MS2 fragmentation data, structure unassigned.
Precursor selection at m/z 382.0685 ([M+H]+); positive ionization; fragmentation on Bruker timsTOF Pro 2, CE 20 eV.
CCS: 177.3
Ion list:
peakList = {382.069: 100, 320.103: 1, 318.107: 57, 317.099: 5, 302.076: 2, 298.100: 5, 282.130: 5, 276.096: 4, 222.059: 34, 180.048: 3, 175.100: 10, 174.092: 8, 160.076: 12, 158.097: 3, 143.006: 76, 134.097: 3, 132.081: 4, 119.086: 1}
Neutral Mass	381.0602
Precursor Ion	C18H18ClFNO3S+
Formula	C18H17ClFNO3S
Rdbe	10
Groups	amide, sulfone, benzene ring, aryl fluoride, aryl chloride
Smiles	Fc1cccc(Cl)c1CS(=O)(=O)CC(=O)N1CCc2ccccc2C1
